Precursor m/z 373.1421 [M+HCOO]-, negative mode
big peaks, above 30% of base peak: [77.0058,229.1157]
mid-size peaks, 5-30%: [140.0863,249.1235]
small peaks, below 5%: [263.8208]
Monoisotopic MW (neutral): 328.1432. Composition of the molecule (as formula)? C13H23F3N2O2S. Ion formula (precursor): C14H24F3N2O4S-. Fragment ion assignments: 249.1235 C11H19F2N2S-; 229.1157 C11H15F2N2O-; 77.0058 C2H5OS-. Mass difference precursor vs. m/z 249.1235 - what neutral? C3H5FO4. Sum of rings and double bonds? 2. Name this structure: N-(1-methanesulfinylpropan-2-yl)-3,3-dimethyl-4-(trifluoromethyl)piperidine-1-carboxamide. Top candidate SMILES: CC(CS(C)=O)NC(=O)N1CCC(C(F)(F)F)C(C)(C)C1. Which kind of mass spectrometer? Bruker timsTOF Pro 2. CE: 60 eV. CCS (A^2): 180.4.
